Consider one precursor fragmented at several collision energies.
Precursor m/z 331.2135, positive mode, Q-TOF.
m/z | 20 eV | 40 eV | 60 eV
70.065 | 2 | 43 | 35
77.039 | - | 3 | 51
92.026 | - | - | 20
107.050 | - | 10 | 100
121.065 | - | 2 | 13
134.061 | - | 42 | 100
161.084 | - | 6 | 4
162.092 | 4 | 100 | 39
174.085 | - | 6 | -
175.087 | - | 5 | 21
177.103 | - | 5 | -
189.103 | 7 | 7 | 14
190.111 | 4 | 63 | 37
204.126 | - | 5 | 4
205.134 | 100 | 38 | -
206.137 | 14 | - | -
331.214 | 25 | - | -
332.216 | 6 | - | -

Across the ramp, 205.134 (C12H17N2O+) is the base peak at the low end and 107.050 (C7H7O+) at the high end.
{"adduct": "[M+H]+", "fragments": "205.134 C12H17N2O+, 190.111 C11H14N2O+, 189.103 C11H13N2O+, 175.087 C10H11N2O+, 162.092 C10H12NO+, 134.061 C8H8NO+, 121.065 C8H9O+, 107.050 C7H7O+", "formula": "C18H26N4O2", "name": "1-(3-methoxyphenyl)-4-{[5-(2-methylpropyl)-1,2,4-oxadiazol-3-yl]methyl}piperazine", "smiles": "COc1cccc(N2CCN(Cc3noc(CC(C)C)n3)CC2)c1"}
